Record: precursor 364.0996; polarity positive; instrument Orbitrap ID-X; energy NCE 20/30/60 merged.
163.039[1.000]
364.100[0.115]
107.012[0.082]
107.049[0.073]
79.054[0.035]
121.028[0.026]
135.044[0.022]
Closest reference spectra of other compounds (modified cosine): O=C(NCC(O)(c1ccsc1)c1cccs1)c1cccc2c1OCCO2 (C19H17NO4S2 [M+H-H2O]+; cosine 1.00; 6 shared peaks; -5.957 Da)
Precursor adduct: [M+H-H2O]+
Empirical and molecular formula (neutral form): C21H19NO4S
For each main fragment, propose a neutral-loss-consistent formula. 163.039 C9H7O3+; 107.049 C7H7O+; 107.012 C6H3O2+
m/z 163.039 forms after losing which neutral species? C12H11NS
Rings/DBs: 13
Any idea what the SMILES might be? O=C(NCC(O)c1ccc(-c2cccs2)cc1)c1cccc2c1OCCO2
